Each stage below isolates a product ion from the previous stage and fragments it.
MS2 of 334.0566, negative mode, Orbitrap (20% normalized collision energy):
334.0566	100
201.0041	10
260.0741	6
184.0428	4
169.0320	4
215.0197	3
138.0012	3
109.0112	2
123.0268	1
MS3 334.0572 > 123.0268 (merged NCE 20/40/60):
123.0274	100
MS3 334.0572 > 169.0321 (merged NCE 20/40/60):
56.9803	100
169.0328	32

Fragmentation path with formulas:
C16H16NO3S2- -(C9H9NO3S)-> C7H7S-
C16H16NO3S2- -(C8H7NOS)-> C8H9O2S-
Adduct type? [M-H]-. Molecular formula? C16H17NO3S2. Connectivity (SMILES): CCOC(=O)c1sc(NC(=O)CSc2ccccc2)cc1C.
